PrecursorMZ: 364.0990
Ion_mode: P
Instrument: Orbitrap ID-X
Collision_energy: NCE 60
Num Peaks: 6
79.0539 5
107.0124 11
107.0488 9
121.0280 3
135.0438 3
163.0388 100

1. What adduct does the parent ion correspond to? [M+H-H2O]+
2. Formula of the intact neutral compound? C21H19NO4S
3. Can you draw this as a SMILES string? O=C(NCC(O)c1ccc(-c2cccs2)cc1)c1cccc2c1OCCO2
